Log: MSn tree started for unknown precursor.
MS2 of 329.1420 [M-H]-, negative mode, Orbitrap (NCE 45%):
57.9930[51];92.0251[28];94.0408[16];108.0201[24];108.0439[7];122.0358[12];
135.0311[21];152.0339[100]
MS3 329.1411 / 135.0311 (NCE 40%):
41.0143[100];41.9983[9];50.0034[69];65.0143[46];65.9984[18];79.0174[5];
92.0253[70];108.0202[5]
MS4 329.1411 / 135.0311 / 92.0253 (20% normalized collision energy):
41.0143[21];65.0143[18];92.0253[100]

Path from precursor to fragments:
C17H18FN4O2-, minus C12H15FO gives C5H3N4O-, minus CHNO gives C4H2N3-
formula	C17H19FN4O2
smiles	O=C(NO)c1cnc(NC2(c3cccc(F)c3)CCCCC2)nc1
